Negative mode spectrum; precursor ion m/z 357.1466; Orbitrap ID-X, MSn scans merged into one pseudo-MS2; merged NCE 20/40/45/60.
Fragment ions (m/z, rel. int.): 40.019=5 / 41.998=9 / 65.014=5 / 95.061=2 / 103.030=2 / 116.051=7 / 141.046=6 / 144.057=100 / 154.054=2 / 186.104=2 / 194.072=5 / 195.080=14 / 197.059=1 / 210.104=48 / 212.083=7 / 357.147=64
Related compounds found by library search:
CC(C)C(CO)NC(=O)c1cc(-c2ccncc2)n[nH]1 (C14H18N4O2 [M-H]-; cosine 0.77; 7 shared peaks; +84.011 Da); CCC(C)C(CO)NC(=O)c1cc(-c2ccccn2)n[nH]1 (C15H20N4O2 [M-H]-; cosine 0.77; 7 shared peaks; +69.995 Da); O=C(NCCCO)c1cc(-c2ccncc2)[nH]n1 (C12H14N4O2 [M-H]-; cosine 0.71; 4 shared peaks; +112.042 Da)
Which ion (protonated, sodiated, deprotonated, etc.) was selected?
[M-H]-
Formula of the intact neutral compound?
C20H18N6O
Substructure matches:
amide; benzene ring; pyridine; imidazole; pyrazole
Predicted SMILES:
c1ccnc(-c2cc(C(=O)Nc3ccc(-n4cnc(C)c4C)cc3)[nH]n2)c1
